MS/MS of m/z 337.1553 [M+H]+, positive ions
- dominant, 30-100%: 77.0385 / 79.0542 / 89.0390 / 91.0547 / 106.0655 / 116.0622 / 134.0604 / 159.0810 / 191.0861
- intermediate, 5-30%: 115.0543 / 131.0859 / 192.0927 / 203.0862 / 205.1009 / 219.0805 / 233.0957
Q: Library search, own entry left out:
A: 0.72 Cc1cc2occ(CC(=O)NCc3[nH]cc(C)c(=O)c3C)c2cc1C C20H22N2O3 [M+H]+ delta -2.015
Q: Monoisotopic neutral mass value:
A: 336.1474
Q: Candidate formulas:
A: C20H20N2O3 (+1.9 ppm), C18H17FN6 (-5.5 ppm), C20H20F4 (-6.2 ppm), C13H25N2O6P (+8.9 ppm), C18H19F3N2O (+9.1 ppm); 52 CHNOPSFCl formulas within 10 ppm
Q: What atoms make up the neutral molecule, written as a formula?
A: C20H20N2O3
Q: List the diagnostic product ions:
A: 91.0547 = benzyl/tropylium; 77.0385 = phenyl
Q: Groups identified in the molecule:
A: amide, benzene ring, furan
Q: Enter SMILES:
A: Cc1ccc2c(CC(=O)NCc3cccc(C(N)=O)c3)coc2c1C
Q: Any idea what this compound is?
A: 3-{[2-(6,7-dimethyl-1-benzofuran-3-yl)acetamido]methyl}benzamide
Q: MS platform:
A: Bruker timsTOF Pro 2
Q: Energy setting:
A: 60 eV
Q: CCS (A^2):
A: 179.6
